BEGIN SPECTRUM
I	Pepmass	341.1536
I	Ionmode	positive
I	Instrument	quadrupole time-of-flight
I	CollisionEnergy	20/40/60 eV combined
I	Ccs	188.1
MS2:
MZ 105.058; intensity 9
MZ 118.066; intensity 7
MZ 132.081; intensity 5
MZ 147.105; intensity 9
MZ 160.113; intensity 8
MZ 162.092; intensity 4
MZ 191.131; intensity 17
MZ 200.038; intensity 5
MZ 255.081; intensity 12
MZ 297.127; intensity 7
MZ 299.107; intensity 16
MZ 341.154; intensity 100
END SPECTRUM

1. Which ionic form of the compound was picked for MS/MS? [M+H]+
2. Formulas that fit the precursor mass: C16H30ClFS2 (+0.5 ppm), C14H18F2N6O2 (+1.2 ppm), C16H24N2O4S (+1.9 ppm), C16H25ClN4S (-7.4 ppm); 59 CHNOPSFCl formulas within 10 ppm
3. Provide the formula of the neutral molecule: C16H24N2O4S
4. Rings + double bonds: 6
5. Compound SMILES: CCC1CN(c2ccc(S(=O)(=O)N3CCOCC3)cc2)CCO1
